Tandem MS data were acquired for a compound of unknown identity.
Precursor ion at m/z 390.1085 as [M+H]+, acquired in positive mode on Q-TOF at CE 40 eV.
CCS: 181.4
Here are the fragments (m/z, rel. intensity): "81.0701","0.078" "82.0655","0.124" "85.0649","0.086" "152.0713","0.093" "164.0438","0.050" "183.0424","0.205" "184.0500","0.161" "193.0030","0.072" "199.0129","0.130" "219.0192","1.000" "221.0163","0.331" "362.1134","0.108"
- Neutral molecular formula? C18H19ClF3NO3
- Structure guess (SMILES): C1(CC(=O)O)CCN(C(=O)C2(c3cc(C(F)(F)F)ccc3Cl)CC2)CC1
